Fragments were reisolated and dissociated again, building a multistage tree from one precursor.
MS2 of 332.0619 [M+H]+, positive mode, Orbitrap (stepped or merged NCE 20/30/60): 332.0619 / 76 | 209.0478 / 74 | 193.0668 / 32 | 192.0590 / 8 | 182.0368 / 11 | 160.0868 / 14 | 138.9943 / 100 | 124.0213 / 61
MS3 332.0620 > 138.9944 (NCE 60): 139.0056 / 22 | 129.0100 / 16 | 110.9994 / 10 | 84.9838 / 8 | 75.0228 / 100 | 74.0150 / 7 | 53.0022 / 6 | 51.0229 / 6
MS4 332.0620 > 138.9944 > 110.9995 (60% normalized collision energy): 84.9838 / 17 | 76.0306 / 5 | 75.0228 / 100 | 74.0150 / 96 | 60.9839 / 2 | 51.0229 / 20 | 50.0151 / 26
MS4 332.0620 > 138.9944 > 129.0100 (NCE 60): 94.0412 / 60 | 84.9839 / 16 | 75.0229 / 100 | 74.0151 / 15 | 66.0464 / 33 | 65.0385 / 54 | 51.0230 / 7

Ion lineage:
C16H15ClN3OS+ -(C9H11N3S)-> C7H4ClO+ -(CO)-> C6H4Cl+
FORMULA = C16H14ClN3OS
SMILES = O=C(c1cccc(Cl)c1)N1CCN=C1SCc1cccnc1
